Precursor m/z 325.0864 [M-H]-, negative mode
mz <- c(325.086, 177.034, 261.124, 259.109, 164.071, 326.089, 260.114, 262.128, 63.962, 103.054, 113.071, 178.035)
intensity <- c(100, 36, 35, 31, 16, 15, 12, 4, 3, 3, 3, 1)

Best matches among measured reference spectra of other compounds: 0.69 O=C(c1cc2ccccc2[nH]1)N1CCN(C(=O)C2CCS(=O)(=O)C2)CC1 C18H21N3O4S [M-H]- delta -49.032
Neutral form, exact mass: 326.0936
Suggest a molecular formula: C14H18N2O5S
Exercise: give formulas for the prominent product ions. 261.124 C14H17N2O3-, 259.109 C14H15N2O3-, 177.034 C5H9N2O3S-, 164.071 C9H10NO2-, 63.962 O2S-
Which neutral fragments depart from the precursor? O2S (sulfur dioxide) to 261.124
Inferred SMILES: O=C(O)CC(NC(=O)CN1CCCS1(=O)=O)c1ccccc1
Instrument: Bruker timsTOF Pro 2
CE: stepped 20/40/60 eV
Collision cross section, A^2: 184.4
